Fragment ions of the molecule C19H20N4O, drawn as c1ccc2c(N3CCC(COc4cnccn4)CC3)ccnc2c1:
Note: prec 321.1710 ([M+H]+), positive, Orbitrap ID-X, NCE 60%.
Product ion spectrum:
High (over 30%): 157.0760 [C10H9N2+] 169.0761 [C11H9N2+] 225.1387 [C15H17N2+]
Mid (5 to 30%): 129.0572 [C9H7N+] 130.0651 [C9H8N+] 131.0601 [C8H7N2+] 156.0680 [C10H8N2+] 171.0917 [C11H11N2+] 183.0918 [C12H11N2+] 195.0918 [C13H11N2+] 196.0996 [C13H12N2+] 197.1074 [C13H13N2+]
